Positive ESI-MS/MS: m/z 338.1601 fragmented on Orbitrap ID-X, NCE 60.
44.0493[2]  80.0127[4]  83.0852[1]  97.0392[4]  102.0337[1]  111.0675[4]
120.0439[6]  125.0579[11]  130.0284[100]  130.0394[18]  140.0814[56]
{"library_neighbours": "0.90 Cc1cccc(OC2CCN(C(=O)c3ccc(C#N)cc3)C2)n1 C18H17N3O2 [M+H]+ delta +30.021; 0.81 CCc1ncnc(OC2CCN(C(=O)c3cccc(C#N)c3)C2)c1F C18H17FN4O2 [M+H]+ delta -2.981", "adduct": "[M+H]+", "neutral_mass": "337.1539", "candidate_formulas": "C18H19N5O2 (-3.1 ppm), C11H24F4N3O2P (-4.2 ppm), C12H24ClF4N3O (-4.7 ppm); 20 CHNOPSFCl formulas within 5 ppm", "formula": "C18H19N5O2", "fragments": "140.0814 C6H10N3O+, 130.0394 C7H4N3+, 130.0284 C8H4NO+, 125.0579 C5H7N3O+, 120.0439 C7H6NO+, 97.0392 C4H5N2O+, 80.0127 C4H2NO+", "smiles": "CN(C)c1ccc(OC2CCN(C(=O)c3cccc(C#N)c3)C2)nn1"}
